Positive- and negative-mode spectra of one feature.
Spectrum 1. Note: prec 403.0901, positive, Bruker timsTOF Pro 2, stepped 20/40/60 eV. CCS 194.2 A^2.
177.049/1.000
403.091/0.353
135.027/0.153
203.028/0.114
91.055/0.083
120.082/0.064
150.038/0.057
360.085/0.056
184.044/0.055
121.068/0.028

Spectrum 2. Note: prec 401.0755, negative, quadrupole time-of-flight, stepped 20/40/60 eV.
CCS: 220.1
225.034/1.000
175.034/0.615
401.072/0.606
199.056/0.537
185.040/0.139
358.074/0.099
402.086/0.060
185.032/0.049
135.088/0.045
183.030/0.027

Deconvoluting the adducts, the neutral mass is 402.0828 from 403.0901 as [M+H]+, 402.0828 from 401.0755 as [M-H]-.
Composition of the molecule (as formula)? C18H18N4O3S2
Fragment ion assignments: from the [M+H]+ precursor, 203.028 C10H7N2OS+; 177.049 C9H9N2S+; 135.027 C8H7S+; 120.082 C8H10N+; 91.055 C7H7+
Name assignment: 1-[(2-methyl-4-sulfamoylphenyl)methyl]-3-(5-phenyl-1,3-thiazol-2-yl)urea
Molecular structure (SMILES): Cc1cc(S(N)(=O)=O)ccc1CNC(=O)Nc1ncc(-c2ccccc2)s1
